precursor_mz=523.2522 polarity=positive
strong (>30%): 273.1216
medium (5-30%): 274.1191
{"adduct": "[2M+Na]+", "neutral_mass": "250.1317", "formula": "C13H18N2O3", "precursor_ion": "C26H36N4NaO6+", "instrument": "Bruker timsTOF Pro 2", "collision_energy": "stepped 20/40/60 eV", "ccs": "217.8"}
